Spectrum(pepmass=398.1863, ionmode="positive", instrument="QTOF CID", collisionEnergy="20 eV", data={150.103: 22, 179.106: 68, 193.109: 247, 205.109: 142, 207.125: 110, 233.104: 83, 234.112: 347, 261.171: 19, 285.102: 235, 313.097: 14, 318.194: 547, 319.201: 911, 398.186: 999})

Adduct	[M+H]+
Neutral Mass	397.1784
Formula	C17H27N5O4S
Smiles	Cn1nccc1N1CCCC(N(CC(=O)NCC2CCC2)S(C)(=O)=O)C1=O
